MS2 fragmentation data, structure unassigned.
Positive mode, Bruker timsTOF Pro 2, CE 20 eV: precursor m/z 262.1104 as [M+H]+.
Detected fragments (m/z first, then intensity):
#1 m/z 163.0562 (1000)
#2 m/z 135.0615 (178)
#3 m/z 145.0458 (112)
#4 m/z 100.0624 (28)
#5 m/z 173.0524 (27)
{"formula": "C12H12FN5O", "groups": "amide, benzene ring, aryl fluoride", "smiles": "O=C(NCc1nnn[nH]1)C1CC1c1ccc(F)cc1"}
